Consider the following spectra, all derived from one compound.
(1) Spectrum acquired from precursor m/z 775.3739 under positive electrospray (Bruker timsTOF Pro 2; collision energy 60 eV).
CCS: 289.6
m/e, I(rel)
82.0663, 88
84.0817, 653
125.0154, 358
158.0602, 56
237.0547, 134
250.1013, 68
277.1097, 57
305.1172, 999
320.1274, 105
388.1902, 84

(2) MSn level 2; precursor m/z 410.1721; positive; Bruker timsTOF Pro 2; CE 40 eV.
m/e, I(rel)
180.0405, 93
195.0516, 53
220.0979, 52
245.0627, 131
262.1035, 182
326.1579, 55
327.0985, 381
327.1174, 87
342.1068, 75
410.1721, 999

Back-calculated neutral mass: 387.1833 from 775.3739 as [2M+H]+, 387.1829 from 410.1721 as [M+Na]+.
1. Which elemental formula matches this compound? C20H26ClN5O
2. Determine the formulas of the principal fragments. from the [2M+H]+ precursor, 320.1274 C15H19ClN5O+; 305.1172 C15H18ClN4O+; 125.0154 C7H6Cl+; 84.0817 C5H10N+; 82.0663 C5H8N+
3. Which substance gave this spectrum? N-[(2-chlorophenyl)methyl]-N-cyclopentyl-1-(piperidin-4-yl)-1H-1,2,3-triazole-4-carboxamide
4. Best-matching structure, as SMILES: O=C(c1cn(C2CCNCC2)nn1)N(Cc1ccccc1Cl)C1CCCC1
